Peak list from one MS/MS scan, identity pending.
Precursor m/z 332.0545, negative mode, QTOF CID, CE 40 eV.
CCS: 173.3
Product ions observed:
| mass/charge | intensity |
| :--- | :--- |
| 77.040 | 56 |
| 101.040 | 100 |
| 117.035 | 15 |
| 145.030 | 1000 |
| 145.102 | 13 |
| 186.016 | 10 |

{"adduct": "[M-H]-", "formula": "C17H10F3NO3", "smiles": "O=C(Nc1cccc(C(F)(F)F)c1)c1cc(=O)c2ccccc2o1"}
